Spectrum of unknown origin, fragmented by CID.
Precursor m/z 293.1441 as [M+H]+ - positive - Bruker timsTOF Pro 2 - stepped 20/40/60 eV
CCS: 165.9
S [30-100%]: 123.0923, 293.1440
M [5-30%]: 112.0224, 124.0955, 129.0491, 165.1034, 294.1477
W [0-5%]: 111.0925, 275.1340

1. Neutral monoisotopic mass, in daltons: 292.1358
2. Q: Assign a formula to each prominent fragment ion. 165.1034 C9H13N2O+, 129.0491 C5H9N2S+, 123.0923 C7H11N2+, 112.0224 C5H6NS+
3. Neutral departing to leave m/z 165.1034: C5H8N2S
4. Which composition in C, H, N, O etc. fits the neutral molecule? C14H20N4OS
5. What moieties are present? amide; pyrazole; thiazole
6. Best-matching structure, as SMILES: Cc1csc(CNC(=O)CCc2c(C)nn(C)c2C)n1
